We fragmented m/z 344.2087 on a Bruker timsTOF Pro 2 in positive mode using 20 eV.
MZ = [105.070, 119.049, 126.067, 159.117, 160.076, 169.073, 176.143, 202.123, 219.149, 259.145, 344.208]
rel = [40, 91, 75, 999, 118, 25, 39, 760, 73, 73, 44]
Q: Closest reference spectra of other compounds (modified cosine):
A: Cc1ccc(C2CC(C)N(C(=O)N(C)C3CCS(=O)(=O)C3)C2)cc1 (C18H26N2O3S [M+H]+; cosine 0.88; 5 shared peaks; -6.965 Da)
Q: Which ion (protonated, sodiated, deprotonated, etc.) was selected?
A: [M+H]+
Q: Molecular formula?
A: C18H25N5O2
Q: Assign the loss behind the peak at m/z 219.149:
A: C5H7N3O
Q: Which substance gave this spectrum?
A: N-{[3-(dimethylamino)-1,2,4-oxadiazol-5-yl]methyl}-2-methyl-4-(4-methylphenyl)pyrrolidine-1-carboxamide
Q: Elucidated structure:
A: Cc1ccc(C2CC(C)N(C(=O)NCc3nc(N(C)C)no3)C2)cc1
